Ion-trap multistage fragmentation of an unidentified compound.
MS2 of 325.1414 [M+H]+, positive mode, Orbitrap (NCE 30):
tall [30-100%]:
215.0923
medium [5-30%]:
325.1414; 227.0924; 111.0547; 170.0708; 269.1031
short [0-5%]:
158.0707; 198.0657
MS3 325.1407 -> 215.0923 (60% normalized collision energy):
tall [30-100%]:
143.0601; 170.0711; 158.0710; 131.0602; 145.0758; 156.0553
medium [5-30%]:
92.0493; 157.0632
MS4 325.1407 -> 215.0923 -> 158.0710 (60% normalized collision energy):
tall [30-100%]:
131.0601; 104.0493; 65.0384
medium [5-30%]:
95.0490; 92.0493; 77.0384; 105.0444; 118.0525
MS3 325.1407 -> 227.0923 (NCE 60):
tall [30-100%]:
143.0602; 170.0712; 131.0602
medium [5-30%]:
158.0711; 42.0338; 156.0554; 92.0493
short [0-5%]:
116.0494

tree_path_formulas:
C16H17N6O2+ -(C5H6N2O)-> C11H11N4O+ -(C2H3NO)-> C9H8N3+
C16H17N6O2+ -(C4H6N2O)-> C12H11N4O+
1. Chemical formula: C16H16N6O2
2. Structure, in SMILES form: Cc1noc(CCN2CC(O)=C(c3nc4ccccc4[nH]3)C2=N)n1
